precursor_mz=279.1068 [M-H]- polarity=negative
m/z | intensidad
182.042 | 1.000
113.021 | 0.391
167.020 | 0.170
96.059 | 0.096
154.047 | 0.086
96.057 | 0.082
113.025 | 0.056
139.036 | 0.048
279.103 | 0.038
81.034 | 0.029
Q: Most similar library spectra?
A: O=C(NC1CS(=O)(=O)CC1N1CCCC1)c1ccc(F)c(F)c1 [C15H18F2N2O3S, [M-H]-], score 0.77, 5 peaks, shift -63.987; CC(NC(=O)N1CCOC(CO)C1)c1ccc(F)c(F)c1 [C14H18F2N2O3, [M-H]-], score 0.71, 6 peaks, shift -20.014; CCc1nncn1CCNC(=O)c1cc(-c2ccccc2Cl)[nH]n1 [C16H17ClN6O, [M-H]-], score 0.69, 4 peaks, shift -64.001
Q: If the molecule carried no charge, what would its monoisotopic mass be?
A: 280.1136
Q: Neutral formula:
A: C13H14F2N4O
Q: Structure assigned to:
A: 1-[1-(3,4-difluorophenyl)ethyl]-3-(1-methyl-1H-pyrazol-4-yl)urea
Q: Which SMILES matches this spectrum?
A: CC(NC(=O)Nc1cnn(C)c1)c1ccc(F)c(F)c1
Q: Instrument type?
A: Bruker timsTOF Pro 2
Q: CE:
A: 20 eV
Q: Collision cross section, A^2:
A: 167.2
